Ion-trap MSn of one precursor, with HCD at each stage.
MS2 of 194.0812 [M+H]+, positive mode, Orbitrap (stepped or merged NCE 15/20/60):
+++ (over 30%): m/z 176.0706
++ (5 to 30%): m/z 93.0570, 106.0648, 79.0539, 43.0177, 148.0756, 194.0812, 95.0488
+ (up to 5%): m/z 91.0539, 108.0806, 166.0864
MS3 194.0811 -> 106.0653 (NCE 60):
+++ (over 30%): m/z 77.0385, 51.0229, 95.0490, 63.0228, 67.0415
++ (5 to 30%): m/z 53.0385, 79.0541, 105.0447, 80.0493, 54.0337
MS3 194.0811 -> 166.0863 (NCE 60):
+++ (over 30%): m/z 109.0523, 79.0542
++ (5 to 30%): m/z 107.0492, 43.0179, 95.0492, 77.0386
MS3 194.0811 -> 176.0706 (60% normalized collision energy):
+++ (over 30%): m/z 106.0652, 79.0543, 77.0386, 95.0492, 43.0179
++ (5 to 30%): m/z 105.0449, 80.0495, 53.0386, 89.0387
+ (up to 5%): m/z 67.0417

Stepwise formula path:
C10H12NO3+ -(C3H4O3)-> C7H8N+
C10H12NO3+ -(CO)-> C9H12NO2+
C10H12NO3+ -(H2O)-> C10H10NO2+
Q: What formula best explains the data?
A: C10H11NO3
Q: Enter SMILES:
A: CC(=O)Nc1ccc(C)c(C(=O)O)c1
Q: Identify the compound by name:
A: 5-acetamido-2-methylbenzoic acid
